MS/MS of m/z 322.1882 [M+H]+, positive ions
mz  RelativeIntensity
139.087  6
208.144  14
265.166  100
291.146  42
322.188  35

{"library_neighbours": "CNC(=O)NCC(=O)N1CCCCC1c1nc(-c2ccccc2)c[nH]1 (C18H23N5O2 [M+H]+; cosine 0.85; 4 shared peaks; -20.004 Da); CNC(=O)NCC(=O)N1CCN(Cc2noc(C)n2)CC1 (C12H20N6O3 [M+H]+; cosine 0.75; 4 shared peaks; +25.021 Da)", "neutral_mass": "321.1801", "candidate_formulas": "C15H23N5O3 (+2.6 ppm), C14H28ClN3O3 (-3.1 ppm), C10H24ClN9O (+5.3 ppm), C10H21F2N9O (-8.7 ppm); 17 CHNOPSFCl formulas within 10 ppm", "formula": "C15H23N5O3", "precursor_ion": "C15H24N5O3+", "fragments": "291.146 C14H19N4O3+; 265.166 C13H21N4O2+; 208.144 C11H18N3O+; 139.087 C7H11N2O+", "smiles": "CNC(=O)NCC(=O)N1CCC(Oc2cccnc2N(C)C)C1", "name": "1-[2-(3-{[2-(dimethylamino)pyridin-3-yl]oxy}pyrrolidin-1-yl)-2-oxoethyl]-3-methylurea", "instrument": "Bruker timsTOF Pro 2", "collision_energy": "20 eV", "ccs": "166.6"}
